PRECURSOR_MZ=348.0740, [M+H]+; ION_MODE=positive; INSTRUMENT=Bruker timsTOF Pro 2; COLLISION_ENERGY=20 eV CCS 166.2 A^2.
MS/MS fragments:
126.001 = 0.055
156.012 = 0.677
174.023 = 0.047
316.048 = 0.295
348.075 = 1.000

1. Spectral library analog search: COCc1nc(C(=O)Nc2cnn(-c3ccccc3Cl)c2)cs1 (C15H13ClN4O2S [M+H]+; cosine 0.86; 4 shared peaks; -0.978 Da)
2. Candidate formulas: C12H12F3N5O2S (+1.0 ppm), C17H9N5O4 (+3.7 ppm), C17H17NO3S2 (+5.0 ppm), C14H10F5N3O2 (-7.5 ppm), C15H9N9S (-9.9 ppm); 98 CHNOPSFCl formulas within 10 ppm
3. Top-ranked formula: C12H12F3N5O2S
4. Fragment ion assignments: 316.048 C11H9F3N5OS+
5. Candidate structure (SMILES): COCc1nc(C(=O)N2CCn3c(nnc3C(F)(F)F)C2)cs1
